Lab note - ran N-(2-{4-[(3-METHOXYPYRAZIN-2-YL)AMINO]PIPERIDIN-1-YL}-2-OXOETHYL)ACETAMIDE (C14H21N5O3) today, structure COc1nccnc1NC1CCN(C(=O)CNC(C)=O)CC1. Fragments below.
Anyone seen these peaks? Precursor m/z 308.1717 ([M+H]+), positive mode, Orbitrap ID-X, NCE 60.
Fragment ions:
[209.1395, 2][C10H17N4O+]  [180.1132, 5][C9H14N3O+]  [166.0608, 3]  [138.0658, 2][C6H8N3O+]  [126.0658, 35][C5H8N3O+]  [100.0389, 2][C4H6NO2+]  [84.0804, 100][C5H10N+]  [82.0648, 3][C5H8N+]  [72.0440, 6][C3H6NO+]  [67.0538, 4][C5H7+]  [56.0492, 28][C3H6N+]  [55.0540, 20][C4H7+]  [42.0337, 4][C2H4N+]
